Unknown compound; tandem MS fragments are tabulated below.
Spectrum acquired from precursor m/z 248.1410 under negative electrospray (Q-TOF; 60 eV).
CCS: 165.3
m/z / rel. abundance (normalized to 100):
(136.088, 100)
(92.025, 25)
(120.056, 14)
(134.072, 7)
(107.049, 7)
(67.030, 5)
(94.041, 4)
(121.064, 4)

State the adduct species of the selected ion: [M-H]-. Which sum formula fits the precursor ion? C13H18N3O2-. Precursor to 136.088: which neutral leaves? C6H8O2. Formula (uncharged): C13H19N3O2. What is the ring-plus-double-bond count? 6. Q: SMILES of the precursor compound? CC(C)c1nccc(NC2CCCC2C(=O)O)n1.
